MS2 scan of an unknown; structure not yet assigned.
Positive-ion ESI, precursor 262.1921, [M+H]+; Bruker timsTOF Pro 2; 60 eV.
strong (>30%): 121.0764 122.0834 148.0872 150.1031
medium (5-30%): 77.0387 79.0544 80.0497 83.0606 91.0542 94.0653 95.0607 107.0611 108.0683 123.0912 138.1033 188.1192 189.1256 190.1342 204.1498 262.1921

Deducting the [M+H]+ adduct from the precursor gives 262.1921 - 1.0073 = 261.1848 Da.
5 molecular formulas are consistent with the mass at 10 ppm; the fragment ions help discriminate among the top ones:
C15H23N3O +2.7 ppm, 100%
C13H28NO2P -3.6 ppm, 64%
C14H28ClNO -4.3 ppm, 56%
The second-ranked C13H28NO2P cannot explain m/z 122.0834, whereas C15H23N3O assigns it as C7H10N2+.
Chosen: C15H23N3O. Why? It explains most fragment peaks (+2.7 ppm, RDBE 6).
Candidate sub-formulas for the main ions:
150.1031 C8H12N3+, loss of C7H12O
148.0872 C8H10N3+, loss of C7H14O
138.1033 C7H12N3+, loss of C8H12O
122.0834 C7H10N2+, loss of C8H14NO
121.0764 C7H9N2+, loss of C8H15NO
Portions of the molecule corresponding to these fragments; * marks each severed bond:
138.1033 *N(*)c1cc(C)nc(CC)n1
122.0834 *c1cc(C)nc(CC)n1
121.0764 *c1cc(C)nc(CC)n1
The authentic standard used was 2-(2-ethyl-6-methylpyrimidin-4-yl)-8-oxa-2-azaspiro[4.5]decane, C15H23N3O, SMILES C12(CCOCC1)CCN(c1cc(C)nc(CC)n1)C2.
